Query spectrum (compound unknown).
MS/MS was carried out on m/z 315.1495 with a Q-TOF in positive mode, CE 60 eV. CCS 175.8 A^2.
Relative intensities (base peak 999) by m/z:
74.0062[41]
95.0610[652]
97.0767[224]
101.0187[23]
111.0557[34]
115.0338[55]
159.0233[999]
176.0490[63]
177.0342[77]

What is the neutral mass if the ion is [M+H]+? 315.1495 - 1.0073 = 314.1422 Da.
40 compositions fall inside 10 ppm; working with C13H22N4O3S (+3.1 ppm; RDBE 5).
With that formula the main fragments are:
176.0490 C5H10N3O2S+, loss of C8H13NO
115.0338 C4H7N2S+, loss of C9H16N2O3
111.0557 C5H7N2O+, loss of C8H16N2O2S
97.0767 C5H9N2+, loss of C8H14N2O3S
95.0610 C5H7N2+, loss of C8H16N2O3S
74.0062 C2H4NS+, loss of C11H19N3O3
Which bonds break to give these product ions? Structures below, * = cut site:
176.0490 *NS(=O)(=O)c1cn(C)c(C)n1
97.0767 *c1cn(C)c(C)n1
95.0610 *c1cn(C)c(C)n1
The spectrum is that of N-(cyclobutylmethyl)-3-(1,2-dimethyl-1H-imidazole-4-sulfonamido)propanamide, C13H22N4O3S, SMILES Cc1nc(S(=O)(=O)NCCC(=O)NCC2CCC2)cn1C.
